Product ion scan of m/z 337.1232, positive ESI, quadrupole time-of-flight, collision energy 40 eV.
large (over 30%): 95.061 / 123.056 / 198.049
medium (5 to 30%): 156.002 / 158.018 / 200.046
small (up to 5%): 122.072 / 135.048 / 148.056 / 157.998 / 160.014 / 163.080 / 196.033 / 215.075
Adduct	[M+H]+
Formula	C16H18ClFN4O
Smiles	Cc1cc(CC(=O)NC2CCN(c3ccc(Cl)c(F)c3)C2)n[nH]1
Name	N-[1-(4-chloro-3-fluorophenyl)pyrrolidin-3-yl]-2-(5-methyl-1H-pyrazol-3-yl)acetamide
